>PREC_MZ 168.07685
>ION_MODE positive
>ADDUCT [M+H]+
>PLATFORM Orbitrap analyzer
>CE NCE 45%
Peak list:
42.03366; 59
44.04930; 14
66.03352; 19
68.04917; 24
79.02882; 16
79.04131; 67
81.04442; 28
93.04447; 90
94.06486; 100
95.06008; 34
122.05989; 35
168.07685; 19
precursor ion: C7H10N3O2+
formula: C7H9N3O2
smiles: CN(C)c1ccc(C(=O)O)nn1
